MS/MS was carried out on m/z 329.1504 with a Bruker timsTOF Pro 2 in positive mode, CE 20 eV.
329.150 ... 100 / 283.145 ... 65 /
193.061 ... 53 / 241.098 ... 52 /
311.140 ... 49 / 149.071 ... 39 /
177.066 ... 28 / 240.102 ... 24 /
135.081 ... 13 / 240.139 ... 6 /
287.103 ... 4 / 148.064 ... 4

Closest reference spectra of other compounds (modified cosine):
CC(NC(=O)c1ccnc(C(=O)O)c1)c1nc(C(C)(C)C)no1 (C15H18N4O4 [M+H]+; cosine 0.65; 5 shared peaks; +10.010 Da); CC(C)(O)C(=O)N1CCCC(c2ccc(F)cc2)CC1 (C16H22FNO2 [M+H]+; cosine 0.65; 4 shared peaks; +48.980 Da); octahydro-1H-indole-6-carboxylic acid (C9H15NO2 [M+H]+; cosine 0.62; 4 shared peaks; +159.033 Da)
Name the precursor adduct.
[M+H]+
If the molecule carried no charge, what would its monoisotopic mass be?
328.1423
Write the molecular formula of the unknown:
C18H20N2O4
Fragment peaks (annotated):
311.140 C18H19N2O3+; 287.103 C15H15N2O4+; 283.145 C17H19N2O2+; 241.098 C14H13N2O2+; 193.061 C9H9N2O3+; 177.066 C9H9N2O2+; 149.071 C8H9N2O+; 135.081 C9H11O+
SMILES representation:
CC(C)c1ccccc1OCCNC(=O)c1ccc(C(=O)O)nc1
Name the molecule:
5-({2-[2-(propan-2-yl)phenoxy]ethyl}carbamoyl)pyridine-2-carboxylic acid
